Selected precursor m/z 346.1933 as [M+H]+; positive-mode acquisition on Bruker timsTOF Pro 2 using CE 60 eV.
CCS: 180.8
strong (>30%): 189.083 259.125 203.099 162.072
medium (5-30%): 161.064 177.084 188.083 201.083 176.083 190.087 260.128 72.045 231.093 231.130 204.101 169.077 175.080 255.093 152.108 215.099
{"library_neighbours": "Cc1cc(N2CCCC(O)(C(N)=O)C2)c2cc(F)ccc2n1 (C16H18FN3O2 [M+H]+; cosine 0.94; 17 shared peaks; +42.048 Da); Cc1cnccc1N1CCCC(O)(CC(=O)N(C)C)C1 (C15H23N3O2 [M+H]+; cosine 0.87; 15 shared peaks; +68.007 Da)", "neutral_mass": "345.1853", "candidate_formulas": "C12H24FN9S (+0.2 ppm), C16H25F2N3O3 (-1.1 ppm), C19H24FN3O2 (+2.2 ppm); 40 CHNOPSFCl formulas within 10 ppm", "formula": "C19H24FN3O2", "groups": "amide; alcohol; benzene ring; pyridine; piperidine; aryl fluoride", "smiles": "Cc1cc(N2CCCC(O)(CC(=O)N(C)C)C2)c2cc(F)ccc2n1"}
